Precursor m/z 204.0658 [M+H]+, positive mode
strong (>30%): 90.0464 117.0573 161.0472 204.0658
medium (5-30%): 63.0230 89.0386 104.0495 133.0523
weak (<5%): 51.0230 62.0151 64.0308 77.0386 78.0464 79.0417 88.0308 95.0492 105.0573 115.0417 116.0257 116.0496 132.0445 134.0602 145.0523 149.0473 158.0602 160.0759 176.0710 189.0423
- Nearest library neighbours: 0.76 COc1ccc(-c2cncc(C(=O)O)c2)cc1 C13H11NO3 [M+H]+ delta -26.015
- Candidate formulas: C11H9NO3 (+1.4 ppm), C9H11F2NS (+2.4 ppm), C6H12F3NOS (-3.2 ppm), C8H10FNO4 (-4.2 ppm)
- Write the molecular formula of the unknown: C11H9NO3
- What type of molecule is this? Quinoline carboxylic acids
- Which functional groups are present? carboxylic acid; methoxy; benzene ring; pyridine
- Canonical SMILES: COc1ccc2nccc(C(=O)O)c2c1
- Which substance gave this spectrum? Quininic acid
- Anyone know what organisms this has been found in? Abutilon theophrasti
- MS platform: Orbitrap ID-X, MSn scans merged into one pseudo-MS2
- CE: NCE 20/40/60 merged
